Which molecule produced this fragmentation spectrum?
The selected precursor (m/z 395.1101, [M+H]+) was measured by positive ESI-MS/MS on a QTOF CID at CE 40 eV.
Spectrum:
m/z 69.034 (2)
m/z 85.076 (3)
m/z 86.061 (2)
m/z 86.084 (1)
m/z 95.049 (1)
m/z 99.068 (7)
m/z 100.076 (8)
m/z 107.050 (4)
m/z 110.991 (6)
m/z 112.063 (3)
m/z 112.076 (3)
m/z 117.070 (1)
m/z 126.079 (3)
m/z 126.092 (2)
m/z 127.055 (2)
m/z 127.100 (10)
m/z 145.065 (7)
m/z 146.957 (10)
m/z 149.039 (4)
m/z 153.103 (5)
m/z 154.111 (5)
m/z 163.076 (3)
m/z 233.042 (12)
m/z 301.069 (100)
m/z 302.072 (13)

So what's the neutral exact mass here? 394.1021
Precursor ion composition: C18H23N2O4S2+
The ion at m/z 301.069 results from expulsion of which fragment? C6H6O
MolecularFormula: C18H22N2O4S2
Number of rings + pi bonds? 9
Contained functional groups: amide; sulfonamide; benzene ring; piperazine; thiophene
State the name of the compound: 4-phenoxy-1-[4-(thiophene-2-sulfonyl)piperazin-1-yl]butan-1-one
Canonical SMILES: O=C(CCCOc1ccccc1)N1CCN(S(=O)(=O)c2cccs2)CC1
